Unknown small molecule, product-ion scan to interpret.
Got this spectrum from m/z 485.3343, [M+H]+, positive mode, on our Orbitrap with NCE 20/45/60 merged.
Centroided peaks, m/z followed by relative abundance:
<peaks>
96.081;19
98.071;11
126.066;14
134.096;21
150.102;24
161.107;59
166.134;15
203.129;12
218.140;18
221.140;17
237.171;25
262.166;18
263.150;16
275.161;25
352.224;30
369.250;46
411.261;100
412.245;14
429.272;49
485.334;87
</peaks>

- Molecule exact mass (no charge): 484.3274
- Determine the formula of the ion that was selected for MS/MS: C25H41N8O2+
- Propose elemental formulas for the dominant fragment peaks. 429.272 C21H33N8O2+, 411.261 C21H31N8O+, 369.250 C19H29N8+, 352.224 C19H26N7+, 275.161 C13H19N6O+, 237.171 C12H21N4O+, 161.107 C10H13N2+, 150.102 C8H12N3+
- Fragment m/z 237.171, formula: C12H21N4O+
- Which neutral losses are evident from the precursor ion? C4H8 (butene) to 429.272
- Proposed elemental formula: C25H40N8O2
- double_bond_equivalents: 10
- Annotated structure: CC(=O)NC1CC(NC(C)(C)C)CCC1N1CCC(Nc2ncnc3cc(C(C)(C)C)nn23)C1=O
